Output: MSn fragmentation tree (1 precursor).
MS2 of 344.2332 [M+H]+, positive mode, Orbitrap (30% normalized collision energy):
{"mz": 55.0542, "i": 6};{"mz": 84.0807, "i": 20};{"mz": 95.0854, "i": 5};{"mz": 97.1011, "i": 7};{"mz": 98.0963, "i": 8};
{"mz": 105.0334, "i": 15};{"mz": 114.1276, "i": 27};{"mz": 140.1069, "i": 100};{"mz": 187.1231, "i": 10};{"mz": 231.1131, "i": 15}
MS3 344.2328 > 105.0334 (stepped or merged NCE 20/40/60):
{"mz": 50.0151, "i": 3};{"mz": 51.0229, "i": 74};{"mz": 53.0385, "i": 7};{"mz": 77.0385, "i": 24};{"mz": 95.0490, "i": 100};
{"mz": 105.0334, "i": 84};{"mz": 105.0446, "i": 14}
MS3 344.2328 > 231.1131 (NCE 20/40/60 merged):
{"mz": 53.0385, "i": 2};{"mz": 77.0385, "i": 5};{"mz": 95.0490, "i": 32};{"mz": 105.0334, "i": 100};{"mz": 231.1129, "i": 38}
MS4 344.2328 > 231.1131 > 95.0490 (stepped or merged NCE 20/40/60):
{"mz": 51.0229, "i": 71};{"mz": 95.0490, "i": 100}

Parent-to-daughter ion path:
C20H30N3O2+ -(C13H25N3O)-> C7H5O+
C20H30N3O2+ -(C7H15N)-> C13H15N2O2+ -(C7H8N2O)-> C6H7O+
{"formula": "C20H29N3O2", "smiles": "CC(C)C1CCCN1C(=O)NC1CCN(C(=O)c2ccccc2)CC1", "name": "N-(1-benzoylpiperidin-4-yl)-2-(propan-2-yl)pyrrolidine-1-carboxamide"}
